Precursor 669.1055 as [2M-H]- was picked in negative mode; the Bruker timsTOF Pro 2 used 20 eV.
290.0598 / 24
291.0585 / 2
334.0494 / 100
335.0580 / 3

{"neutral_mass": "335.0561", "formula": "C16H14ClNO5", "precursor_ion": "C32H27Cl2N2O10-", "rdbe": "10", "smiles": "O=C(O)c1ccc(C(=O)NC2CCCOc3cc(Cl)ccc32)o1"}
